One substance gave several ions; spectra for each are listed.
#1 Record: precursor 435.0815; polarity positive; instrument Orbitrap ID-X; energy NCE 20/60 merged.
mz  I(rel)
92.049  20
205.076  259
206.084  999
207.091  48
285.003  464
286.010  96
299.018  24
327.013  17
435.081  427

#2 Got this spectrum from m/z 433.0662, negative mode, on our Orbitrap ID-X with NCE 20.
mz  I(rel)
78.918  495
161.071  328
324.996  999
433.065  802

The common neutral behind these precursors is 434.0742 from 435.0815 as [M+H]+; 434.0735 from 433.0662 as [M-H]-.
Composition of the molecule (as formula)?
C22H19BrN4O
Identify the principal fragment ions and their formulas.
from the [M+H]+ precursor, 286.010 C14H11BrN2+, 285.003 C14H10BrN2+, 207.091 C14H11N2+, 206.084 C14H10N2+, 205.076 C14H9N2+
Give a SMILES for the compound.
O=C(CCc1c(-c2ccc(Br)cc2)nc2ccccn12)NCc1cccnc1
What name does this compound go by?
3-[2-(4-BROMOPHENYL)IMIDAZO[1,2-A]PYRIDIN-3-YL]-N-[(PYRIDIN-3-YL)METHYL]PROPANAMIDE
